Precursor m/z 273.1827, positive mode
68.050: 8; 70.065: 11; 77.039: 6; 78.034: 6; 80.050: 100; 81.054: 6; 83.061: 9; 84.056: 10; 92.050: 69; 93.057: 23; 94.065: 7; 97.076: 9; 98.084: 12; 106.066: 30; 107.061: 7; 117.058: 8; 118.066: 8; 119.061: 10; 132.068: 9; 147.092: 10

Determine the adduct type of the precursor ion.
[M+H]+
Deduce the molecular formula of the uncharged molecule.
C14H20N6
Q: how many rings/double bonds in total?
8
What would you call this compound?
1-[(1-methyl-1H-1,2,3-triazol-5-yl)methyl]-4-[(pyridin-4-yl)methyl]piperazine
Which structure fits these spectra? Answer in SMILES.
Cn1nncc1CN1CCN(Cc2ccncc2)CC1
Instrument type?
Bruker timsTOF Pro 2
CE:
60 eV
Collision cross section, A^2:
169.8
